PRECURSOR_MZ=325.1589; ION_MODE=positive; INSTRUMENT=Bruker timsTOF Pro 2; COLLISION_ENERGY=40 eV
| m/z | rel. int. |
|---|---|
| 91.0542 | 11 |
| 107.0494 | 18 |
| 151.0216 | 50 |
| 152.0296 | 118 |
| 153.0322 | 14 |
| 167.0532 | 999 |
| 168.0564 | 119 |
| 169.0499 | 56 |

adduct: [M+H]+
formula: C16H24N2O3S
smiles: CN(Cc1ccc(SC)c(OC)c1)C(=O)NCC1CCCO1
